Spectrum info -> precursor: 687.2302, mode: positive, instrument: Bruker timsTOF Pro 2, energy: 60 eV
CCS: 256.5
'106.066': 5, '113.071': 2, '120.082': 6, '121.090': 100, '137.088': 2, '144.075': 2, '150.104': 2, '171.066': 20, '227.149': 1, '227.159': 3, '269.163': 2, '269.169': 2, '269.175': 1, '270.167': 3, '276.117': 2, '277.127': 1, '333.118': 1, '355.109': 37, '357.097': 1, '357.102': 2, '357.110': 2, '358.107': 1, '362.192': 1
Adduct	[2M+Na]+
Formula	C17H20N2O3S
Fragments	121.090 C8H11N+; 120.082 C8H10N+; 106.066 C7H8N+
Groups	amide, aniline nitrogen, sulfonamide, benzene ring
Smiles	CC(=O)Nc1cc(S(=O)(=O)Nc2ccc(C)cc2C)ccc1C
